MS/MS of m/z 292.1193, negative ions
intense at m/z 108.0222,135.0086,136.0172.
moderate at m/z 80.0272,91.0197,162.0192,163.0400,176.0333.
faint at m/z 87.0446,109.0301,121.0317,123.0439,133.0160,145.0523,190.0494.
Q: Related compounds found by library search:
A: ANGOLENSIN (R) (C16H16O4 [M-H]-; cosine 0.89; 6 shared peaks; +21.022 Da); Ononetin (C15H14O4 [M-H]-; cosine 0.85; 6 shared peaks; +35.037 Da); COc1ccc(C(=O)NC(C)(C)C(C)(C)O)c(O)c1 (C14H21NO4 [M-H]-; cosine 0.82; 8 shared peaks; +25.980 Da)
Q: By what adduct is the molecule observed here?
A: [M-H]-
Q: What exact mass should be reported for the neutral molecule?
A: 293.1263
Q: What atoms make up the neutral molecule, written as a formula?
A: C15H19NO5
Q: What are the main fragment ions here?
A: 176.0333 C9H6NO3-; 163.0400 C9H7O3-; 162.0192 C8H4NO3-; 136.0172 C10H2N-; 135.0086 C7H3O3-; 108.0222 C6H4O2-; 91.0197 C6H3O-; 80.0272 C5H4O-
Q: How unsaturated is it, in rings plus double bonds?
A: 7
Q: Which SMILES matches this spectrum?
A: COc1ccc(C(=O)N(CC(C)C(=O)O)C2CC2)c(O)c1
Q: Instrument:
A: Bruker timsTOF Pro 2
Q: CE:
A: 60 eV
Q: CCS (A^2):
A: 167.2
